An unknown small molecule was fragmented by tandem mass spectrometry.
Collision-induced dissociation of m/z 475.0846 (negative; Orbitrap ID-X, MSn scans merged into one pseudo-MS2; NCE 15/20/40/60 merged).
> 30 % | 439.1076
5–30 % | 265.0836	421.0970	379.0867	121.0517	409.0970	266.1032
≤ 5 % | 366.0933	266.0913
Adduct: [M+Cl]-
Precursor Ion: C21H18Cl2FN6O2-
Fragments: 439.1076 C21H17ClFN6O2-; 421.0970 C21H15ClFN6O-; 409.0970 C20H15ClFN6O-; 266.1032 C14H12N5O-; 265.0836 C13H9N6O-
Formula: C21H18ClFN6O2
Class: Diazines / Pyrimidines and pyrimidine derivatives
Smiles: Cn1nccc1Nc1nccc(-c2ccn(C(CO)c3ccc(Cl)c(F)c3)c(=O)c2)n1
Name: Ravoxertinib
